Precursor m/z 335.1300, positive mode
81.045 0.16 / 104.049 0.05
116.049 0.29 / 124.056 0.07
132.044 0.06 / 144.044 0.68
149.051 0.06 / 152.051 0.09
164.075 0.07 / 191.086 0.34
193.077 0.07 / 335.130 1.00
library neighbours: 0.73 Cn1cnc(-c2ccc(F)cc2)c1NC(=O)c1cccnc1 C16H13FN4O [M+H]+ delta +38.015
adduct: [M+H]+
formula: C19H15FN4O
precursor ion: C19H16FN4O+
groups: amide, nitrile, benzene ring, imidazole, aryl fluoride
smiles: Cc1c(C#N)cccc1C(=O)Nc1ccc(-n2ccnc2C)c(F)c1
instrument: Orbitrap ID-X
collision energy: stepped or merged NCE 20/60
